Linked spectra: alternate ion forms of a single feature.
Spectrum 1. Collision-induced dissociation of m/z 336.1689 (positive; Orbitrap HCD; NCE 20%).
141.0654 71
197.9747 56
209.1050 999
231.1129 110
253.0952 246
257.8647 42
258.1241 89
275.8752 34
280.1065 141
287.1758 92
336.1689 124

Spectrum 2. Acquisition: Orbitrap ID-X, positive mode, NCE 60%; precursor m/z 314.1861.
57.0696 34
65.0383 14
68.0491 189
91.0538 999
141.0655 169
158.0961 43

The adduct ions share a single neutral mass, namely 313.1797 from 336.1689 as [M+Na]+; 313.1788 from 314.1861 as [M+H]+.
1. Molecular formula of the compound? C18H23N3O2
2. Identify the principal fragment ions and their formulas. from the [M+Na]+ precursor, 287.1758 C17H23N2O2+; 280.1065 C14H15N3NaO2+; 253.0952 C13H14N2NaO2+; 231.1129 C13H15N2O2+; 209.1050 C12H14N2Na+
3. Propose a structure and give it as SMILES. CC(C)(C)OC(=O)N1CC2CC1C(C#N)N2Cc1ccccc1
